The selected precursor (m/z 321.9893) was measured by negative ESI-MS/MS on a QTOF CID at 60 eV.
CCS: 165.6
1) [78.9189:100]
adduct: [M-H]-
formula: C14H11BrFNO2
diagnostic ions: 78.9189 = bromide
smiles: O=C(Nc1cccc(CO)c1)c1c(F)cccc1Br
